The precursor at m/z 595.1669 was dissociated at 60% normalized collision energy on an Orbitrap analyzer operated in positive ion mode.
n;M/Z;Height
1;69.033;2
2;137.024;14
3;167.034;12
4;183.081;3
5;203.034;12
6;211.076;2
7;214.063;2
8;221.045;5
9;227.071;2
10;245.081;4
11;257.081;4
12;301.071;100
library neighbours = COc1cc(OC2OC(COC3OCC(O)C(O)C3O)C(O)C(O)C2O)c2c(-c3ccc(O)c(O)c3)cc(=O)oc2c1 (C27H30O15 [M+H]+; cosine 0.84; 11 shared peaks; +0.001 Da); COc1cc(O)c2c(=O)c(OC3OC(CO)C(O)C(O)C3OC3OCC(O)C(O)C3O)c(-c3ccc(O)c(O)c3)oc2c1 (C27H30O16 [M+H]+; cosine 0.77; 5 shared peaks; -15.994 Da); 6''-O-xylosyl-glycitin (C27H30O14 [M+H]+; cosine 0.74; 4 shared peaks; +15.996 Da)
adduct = [M+H]+
neutral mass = 594.1585
candidate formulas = C23H29ClFN10O2PS (-1.6 ppm), C27H30O15 (+1.9 ppm), C27H29F2N2O9P (+2.9 ppm), C18H24F6N8O8 (-4.2 ppm), C24H30N6O8S2 (+5.0 ppm); 448 CHNOPSFCl formulas within 5 ppm
formula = C27H30O15
fragments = 301.071 C16H13O6+; 203.034 C11H7O4+; 137.024 C7H5O3+
groups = phenol, alcohol, methoxy, glycoside, benzene ring
smiles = C1OC(OCC2OC(Oc3cc(OC)cc4oc(=O)cc(-c5ccc(O)c(O)c5)c34)C(O)C(O)C2O)C(O)C1(O)CO
main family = Rubiaceae
